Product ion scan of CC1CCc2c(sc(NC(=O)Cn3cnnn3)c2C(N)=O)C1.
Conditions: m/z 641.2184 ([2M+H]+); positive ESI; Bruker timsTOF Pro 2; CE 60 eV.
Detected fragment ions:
83.035 : 0.03 = C2H3N4+
137.043 : 0.04
205.080 : 0.05 = C11H13N2S+
206.064 : 0.73 = C11H12NOS+
219.059 : 0.82 = C11H11N2OS+
248.085 : 1.00
Collision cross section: 255.9
